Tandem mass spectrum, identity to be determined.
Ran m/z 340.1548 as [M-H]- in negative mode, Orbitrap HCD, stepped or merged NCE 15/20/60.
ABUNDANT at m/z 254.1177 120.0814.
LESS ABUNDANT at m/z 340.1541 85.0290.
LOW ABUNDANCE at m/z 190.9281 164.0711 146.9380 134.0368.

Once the [M-H]- adduct is accounted for, M = 340.1548 + 1.0073 = 341.1621 Da.
Only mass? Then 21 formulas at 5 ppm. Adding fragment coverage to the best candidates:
C15H24ClN5O2 +0.7 ppm, 98%
C10H21F2N7O4 -0.7 ppm, 98%
C20H23NO4 -1.9 ppm, 98%
Tied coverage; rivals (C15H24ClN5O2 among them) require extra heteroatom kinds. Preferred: C20H23NO4, -1.9 ppm, RDBE 10.
Formulas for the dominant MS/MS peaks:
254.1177 C16H16NO2-, loss of C4H6O2
120.0814 C8H10N-, loss of C12H12O4
85.0290 C4H5O2-, loss of C16H17NO2
Substructure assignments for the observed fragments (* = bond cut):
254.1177 *Oc1ccc(CC(=O)Nc2cc(C)cc(C)c2)cc1
120.0814 *Nc1cc(C)cc(C)c1
85.0290 *C(C)(C)C(=O)O
Final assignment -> Efaproxiral, C20H23NO4, Cc1cc(C)cc(NC(=O)Cc2ccc(OC(C)(C)C(=O)O)cc2)c1
What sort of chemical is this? Phenoxyacetic acid derivatives
